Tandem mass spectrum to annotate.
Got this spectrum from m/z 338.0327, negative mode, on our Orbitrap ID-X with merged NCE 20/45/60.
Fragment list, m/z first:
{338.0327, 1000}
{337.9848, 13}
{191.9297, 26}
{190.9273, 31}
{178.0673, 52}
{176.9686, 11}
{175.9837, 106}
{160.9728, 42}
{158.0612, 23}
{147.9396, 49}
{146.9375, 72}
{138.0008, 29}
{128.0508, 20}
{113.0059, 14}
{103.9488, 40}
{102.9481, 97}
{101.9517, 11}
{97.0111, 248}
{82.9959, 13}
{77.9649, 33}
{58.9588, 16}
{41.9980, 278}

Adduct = [M-H]-
Formula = C12H15F2NO4S2
Smiles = Cc1ccsc1S(=O)(=O)NC(=O)C(F)(F)C1CCOCC1
